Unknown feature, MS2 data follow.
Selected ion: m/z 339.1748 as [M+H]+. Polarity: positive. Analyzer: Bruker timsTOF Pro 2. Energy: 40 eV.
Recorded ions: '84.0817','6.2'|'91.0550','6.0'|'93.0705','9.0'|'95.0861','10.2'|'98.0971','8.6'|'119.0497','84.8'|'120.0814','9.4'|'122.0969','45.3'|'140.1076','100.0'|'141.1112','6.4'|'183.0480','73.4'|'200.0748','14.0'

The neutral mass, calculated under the [M+H]+ assumption, is 339.1748 - 1.0073 = 338.1675 Da.
Mass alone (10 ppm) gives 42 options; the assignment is C17H26N2O3S, error +3.3 ppm, RDBE 6.
Explained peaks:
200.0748 C9H14NO2S+, loss of C8H13NO
183.0480 C9H11O2S+, loss of C8H16N2O
140.1076 C8H14NO+, loss of C9H13NO2S
122.0969 C8H12N+, loss of C9H15NO3S
119.0497 C8H7O+, loss of C9H20N2O2S
Substructures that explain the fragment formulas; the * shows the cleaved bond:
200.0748 *NCc1ccccc1CS(C)(=O)=O
183.0480 *Cc1ccccc1CS(C)(=O)=O
140.1076 *C(=O)CCC1CCNCC1
122.0969 *Cc1ccccc1CN*
This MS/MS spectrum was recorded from CS(=O)(=O)Cc1ccccc1CNC(=O)CCC1CCNCC1, which has the formula C17H26N2O3S.
